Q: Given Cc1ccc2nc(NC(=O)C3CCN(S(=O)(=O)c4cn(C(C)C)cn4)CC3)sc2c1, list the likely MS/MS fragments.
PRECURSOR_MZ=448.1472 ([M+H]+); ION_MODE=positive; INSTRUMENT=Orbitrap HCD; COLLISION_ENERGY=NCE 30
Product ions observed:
159.058 6
165.048 36
202.064 9
256.080 3
256.111 73
284.106 100
448.146 27
